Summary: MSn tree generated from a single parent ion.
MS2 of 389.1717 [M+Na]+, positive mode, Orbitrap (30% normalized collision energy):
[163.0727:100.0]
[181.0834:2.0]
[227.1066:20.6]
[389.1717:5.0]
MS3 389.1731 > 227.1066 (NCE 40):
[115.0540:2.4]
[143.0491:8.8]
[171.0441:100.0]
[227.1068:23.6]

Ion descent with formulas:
C23H26NaO4+ -(C8H11NaO2)-> C15H15O2+
formula	C23H26O4
class	Organoheterocyclic compounds > Benzopyrans > 1-benzopyrans
smiles	c1ccc2c(c1)C(C1C(=O)CC(C)(C)CC1=O)C1=C(CC(C)(C)CC1=O)O2
